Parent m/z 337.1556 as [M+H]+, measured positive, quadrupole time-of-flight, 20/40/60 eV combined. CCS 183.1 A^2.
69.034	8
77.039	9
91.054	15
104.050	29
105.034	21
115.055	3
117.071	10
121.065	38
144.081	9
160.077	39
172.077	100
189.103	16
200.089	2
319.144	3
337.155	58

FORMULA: C20H20N2O3
FRAGMENTS: 172.077 C11H10NO+, 160.077 C10H10NO+, 121.065 C8H9O+
DIAGNOSTIC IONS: 91.054 = benzyl/tropylium, 77.039 = phenyl
SMILES: c1ccc(-c2nc(CCNC(=O)Cc3cccc(OC)c3)co2)cc1
